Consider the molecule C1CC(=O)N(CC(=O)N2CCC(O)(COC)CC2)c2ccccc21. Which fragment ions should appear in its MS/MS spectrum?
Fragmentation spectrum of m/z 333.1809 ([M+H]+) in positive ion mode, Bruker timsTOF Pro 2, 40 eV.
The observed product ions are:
m/z        相対強度
96.082     8
117.059    4
128.108    5
132.082    100
146.118    5
160.076    70
188.071    6
CCS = 178.8
